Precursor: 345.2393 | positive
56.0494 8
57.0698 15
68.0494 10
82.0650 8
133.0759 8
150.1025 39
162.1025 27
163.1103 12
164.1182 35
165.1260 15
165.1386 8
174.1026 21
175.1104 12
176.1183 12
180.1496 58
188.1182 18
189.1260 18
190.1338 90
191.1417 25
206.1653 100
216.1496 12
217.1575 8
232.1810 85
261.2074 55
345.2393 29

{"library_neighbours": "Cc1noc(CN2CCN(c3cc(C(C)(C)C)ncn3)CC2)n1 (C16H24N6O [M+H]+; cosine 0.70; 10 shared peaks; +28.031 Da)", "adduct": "[M+H]+", "formula": "C18H28N6O", "precursor_ion": "C18H29N6O+", "fragments": "261.2074 C15H25N4+; 232.1810 C14H22N3+; 206.1653 C12H20N3+; 190.1338 C11H16N3+; 180.1496 C10H18N3+", "rdbe": "8", "smiles": "CCc1cc(N2CCN(Cc3nnc(C)o3)CC2)nc(C(C)(C)C)n1", "instrument": "Orbitrap ID-X, MSn scans merged into one pseudo-MS2", "collision_energy": "merged NCE 20/40/45/60"}
